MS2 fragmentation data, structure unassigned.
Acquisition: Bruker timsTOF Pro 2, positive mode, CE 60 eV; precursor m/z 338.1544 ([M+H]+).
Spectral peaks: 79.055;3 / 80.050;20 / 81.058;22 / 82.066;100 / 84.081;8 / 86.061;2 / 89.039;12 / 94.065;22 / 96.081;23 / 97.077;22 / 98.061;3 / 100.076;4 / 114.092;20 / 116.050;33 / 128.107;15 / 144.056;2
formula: C16H23N3O3S
groups: methoxy, tertiary amine, nitrile, sulfonamide, benzene ring, pyrrolidine
smiles: COC1CC(CN(C)S(=O)(=O)c2ccc(C#N)c(C)c2)N(C)C1
name: 4-cyano-N-{[(2S,4S)-4-methoxy-1-methylpyrrolidin-2-yl]methyl}-N,3-dimethylbenzene-1-sulfonamide
